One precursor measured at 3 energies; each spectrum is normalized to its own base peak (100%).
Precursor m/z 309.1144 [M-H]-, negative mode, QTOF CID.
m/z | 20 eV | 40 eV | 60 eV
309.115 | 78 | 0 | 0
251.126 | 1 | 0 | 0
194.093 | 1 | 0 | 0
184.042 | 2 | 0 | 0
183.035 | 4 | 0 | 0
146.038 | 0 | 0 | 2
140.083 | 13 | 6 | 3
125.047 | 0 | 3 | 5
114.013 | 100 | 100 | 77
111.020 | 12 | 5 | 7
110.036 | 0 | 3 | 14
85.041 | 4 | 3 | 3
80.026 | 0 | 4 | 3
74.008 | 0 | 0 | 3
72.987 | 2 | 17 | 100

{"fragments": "114.013 C3H4N3S-; 110.036 C4H4N3O-", "formula": "C12H18N6O2S", "smiles": "Cc1nnc(NC(=O)NC(C)c2nc(C(C)(C)C)no2)s1"}
